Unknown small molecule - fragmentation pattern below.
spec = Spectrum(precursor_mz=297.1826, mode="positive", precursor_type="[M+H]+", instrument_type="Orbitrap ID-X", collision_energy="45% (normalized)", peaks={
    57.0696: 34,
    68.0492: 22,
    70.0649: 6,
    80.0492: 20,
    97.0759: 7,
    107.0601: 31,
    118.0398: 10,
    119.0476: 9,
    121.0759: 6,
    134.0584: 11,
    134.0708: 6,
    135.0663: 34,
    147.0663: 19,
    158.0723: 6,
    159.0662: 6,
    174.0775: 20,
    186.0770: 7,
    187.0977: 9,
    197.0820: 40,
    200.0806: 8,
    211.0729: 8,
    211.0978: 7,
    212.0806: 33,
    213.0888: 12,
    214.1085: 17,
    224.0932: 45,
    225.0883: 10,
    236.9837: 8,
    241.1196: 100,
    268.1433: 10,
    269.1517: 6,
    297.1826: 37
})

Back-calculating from [M+H]+, 297.1826 - 1.0073 yields a neutral mass of 296.1753 Da.
Q: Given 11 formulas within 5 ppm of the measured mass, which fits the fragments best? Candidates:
C13H29FN2S2 -1.0 ppm, 59%
C16H20N6 +1.3 ppm, 98%
C12H25FN2O5 +1.9 ppm, 61%
C13H21FN6O -2.6 ppm, 44%
C8H24N8O2S +3.5 ppm, 64%
Formula C16H20N6 matches the most product ion signal (+1.3 ppm, 10 rings plus double bonds).
What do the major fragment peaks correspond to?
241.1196 C12H13N6+, loss of butene (C4H8)
224.0932 C12H10N5+, loss of C4H11N
213.0888 C10H9N6+, loss of C6H12
212.0806 C10H8N6+, loss of C6H13
135.0663 C6H7N4+, loss of C10H14N2
107.0601 C6H7N2+, loss of C10H14N4
57.0696 C4H9+, loss of C12H12N6; butyl cation
Fragment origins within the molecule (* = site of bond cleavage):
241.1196 *n1ncc(Nc2ncnc3[nH]ccc23)c1C1CC1
213.0888 *Cn1ncc(Nc2ncnc3[nH]ccc23)c1*
212.0806 *Cn1ncc(Nc2ncnc3[nH]ccc23)c1*
135.0663 *Nc1ncnc2[nH]ccc12
The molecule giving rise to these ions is CC(C)Cn1ncc(Nc2ncnc3[nH]ccc23)c1C1CC1 (C16H20N6).
